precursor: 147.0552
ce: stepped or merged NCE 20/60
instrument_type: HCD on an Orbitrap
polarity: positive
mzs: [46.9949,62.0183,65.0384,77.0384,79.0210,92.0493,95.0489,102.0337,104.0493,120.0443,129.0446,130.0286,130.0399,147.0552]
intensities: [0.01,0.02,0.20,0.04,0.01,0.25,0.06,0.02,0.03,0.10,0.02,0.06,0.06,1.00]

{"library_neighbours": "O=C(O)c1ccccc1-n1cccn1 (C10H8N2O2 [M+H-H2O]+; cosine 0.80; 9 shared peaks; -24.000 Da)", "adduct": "[M+H]+", "formula": "C8H6N2O", "class": "Organoheterocyclic compounds > Diazanaphthalenes > Benzodiazines", "np_class": "Alkaloids > Anthranilic acid alkaloids", "smiles": "O=c1nc[nH]c2ccccc12", "name": "4-Hydroxyquinazoline"}
